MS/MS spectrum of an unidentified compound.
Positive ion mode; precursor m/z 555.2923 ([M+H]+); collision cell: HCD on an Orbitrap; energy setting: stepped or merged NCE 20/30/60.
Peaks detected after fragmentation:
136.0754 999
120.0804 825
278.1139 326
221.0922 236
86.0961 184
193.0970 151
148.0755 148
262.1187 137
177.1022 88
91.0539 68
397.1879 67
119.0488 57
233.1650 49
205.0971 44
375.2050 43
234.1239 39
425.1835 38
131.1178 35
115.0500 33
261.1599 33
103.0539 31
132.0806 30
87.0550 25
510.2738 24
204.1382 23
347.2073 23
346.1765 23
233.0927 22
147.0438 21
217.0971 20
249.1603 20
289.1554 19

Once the [M+H]+ adduct is accounted for, M = 555.2923 - 1.0073 = 554.2850 Da.
Exam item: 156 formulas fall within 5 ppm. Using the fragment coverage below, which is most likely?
C26H40F2N6O3S -0.1 ppm, 97%
C28H38N6O6 -0.5 ppm, 98%
C28H44ClFN4O2S -1.3 ppm, 98%
Tie-break: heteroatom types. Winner C28H38N6O6 (-0.5 ppm, RDBE 13); runner-up C28H44ClFN4O2S needs more element kinds.
Interpreting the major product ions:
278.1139 C13H16N3O4+, loss of C15H23N3O2
262.1187 C13H16N3O3+, loss of C15H23N3O3
221.0922 C11H13N2O3+, loss of C17H26N4O3
193.0970 C10H13N2O2+, loss of C18H26N4O4
177.1022 C10H13N2O+, loss of C18H26N4O5
148.0755 C9H10NO+, loss of C19H29N5O5
136.0754 C8H10NO+, loss of C20H29N5O5; tyrosine immonium
120.0804 C8H10N+, loss of C20H29N5O6; phenylalanine immonium
86.0961 C5H12N+, loss of C23H27N5O6; leucine/isoleucine immonium
Thus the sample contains Leu-Enkephalin amide (C28H38N6O6), drawn as CC(C)CC(NC(=O)C(Cc1ccccc1)NC(=O)CNC(=O)CNC(=O)C(N)Cc1ccc(O)cc1)C(N)=O.
